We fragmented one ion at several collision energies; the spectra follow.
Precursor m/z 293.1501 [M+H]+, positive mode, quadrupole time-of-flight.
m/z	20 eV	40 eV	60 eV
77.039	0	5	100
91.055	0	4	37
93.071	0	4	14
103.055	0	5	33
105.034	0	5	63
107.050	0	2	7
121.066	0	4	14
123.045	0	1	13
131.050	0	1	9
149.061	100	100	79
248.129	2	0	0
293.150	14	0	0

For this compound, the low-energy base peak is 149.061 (C9H9O2+) and the high-energy base peak is 77.039 (C6H5+).
- For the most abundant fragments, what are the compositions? 149.061 C9H9O2+; 123.045 C7H7O2+; 121.066 C8H9O+; 105.034 C7H5O+; 103.055 C8H7+; 93.071 C7H9+; 91.055 C7H7+; 77.039 C6H5+
- Neutral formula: C15H20N2O4
- Structural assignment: CC1OCCN(Cc2cccc3c2OCCO3)C1C(N)=O
